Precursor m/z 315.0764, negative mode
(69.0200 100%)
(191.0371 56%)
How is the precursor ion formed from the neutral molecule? [M-H]-. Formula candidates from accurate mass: C9H18FN2O7P (+0.4 ppm), C9H18F2N4O2S2 (-0.8 ppm), C14H13ClN6O (-0.8 ppm), C15H16F3O2P (-1.0 ppm), C12H17FN4OS2 (+2.8 ppm); 36 CHNOPSFCl formulas within 5 ppm. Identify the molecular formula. C14H13ClN6O. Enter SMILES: O=C(CCn1cnnn1)Nc1cc(-n2cccc2)ccc1Cl. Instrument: Orbitrap ID-X. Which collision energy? NCE 30.
